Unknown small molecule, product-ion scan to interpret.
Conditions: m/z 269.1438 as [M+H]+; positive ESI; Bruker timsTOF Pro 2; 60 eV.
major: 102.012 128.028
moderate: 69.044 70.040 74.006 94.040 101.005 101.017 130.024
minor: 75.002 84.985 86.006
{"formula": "C12H20N4OS", "name": "N-cycloheptyl-2-(4H-1,2,4-triazol-3-ylsulfanyl)propanamide", "smiles": "CC(Sc1nnc[nH]1)C(=O)NC1CCCCCC1"}
